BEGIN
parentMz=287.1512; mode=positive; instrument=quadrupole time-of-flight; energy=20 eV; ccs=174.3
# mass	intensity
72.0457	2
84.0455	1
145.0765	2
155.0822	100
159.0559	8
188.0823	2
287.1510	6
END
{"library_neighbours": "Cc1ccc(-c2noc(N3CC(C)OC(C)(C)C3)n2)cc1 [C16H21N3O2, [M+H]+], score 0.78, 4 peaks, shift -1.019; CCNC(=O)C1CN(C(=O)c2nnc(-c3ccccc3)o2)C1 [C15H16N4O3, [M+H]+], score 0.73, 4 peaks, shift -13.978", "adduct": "[M+H]+", "formula": "C15H18N4O2", "fragments": "159.0559 C9H7N2O+", "groups": "amide, benzene ring", "smiles": "CCNC(=O)C1CN(c2nc(-c3ccc(C)cc3)no2)C1"}
